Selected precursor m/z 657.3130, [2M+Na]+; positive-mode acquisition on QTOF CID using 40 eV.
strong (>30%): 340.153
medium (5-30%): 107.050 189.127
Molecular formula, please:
C18H23NO4
Main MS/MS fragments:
340.153 C18H23NNaO4+; 189.127 C13H17O+; 107.050 C7H7O+
Connectivity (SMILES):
O=C(O)C1(C(=O)NCc2ccc(OC3CCCCC3)cc2)CC1
